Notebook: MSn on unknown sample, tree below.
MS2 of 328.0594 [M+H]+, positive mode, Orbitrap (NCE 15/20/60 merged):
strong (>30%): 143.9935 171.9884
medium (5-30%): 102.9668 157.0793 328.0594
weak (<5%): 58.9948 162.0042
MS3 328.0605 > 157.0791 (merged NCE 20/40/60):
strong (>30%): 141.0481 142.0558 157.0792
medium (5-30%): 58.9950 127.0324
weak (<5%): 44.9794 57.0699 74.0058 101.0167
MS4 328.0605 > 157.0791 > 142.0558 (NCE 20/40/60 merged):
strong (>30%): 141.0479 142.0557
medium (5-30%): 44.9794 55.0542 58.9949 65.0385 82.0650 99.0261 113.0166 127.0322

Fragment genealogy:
C13H18N3OS3+ -(C6H5NOS2)-> C7H13N2S+ -(CH3)-> C6H10N2S+
1. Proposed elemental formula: C13H17N3OS3
2. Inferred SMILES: Cc1csc(SCC(=O)Nc2nc(C(C)(C)C)cs2)n1
3. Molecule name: N-(4-tert-butyl-1,3-thiazol-2-yl)-2-[(4-methyl-1,3-thiazol-2-yl)sulfanyl]acetamide
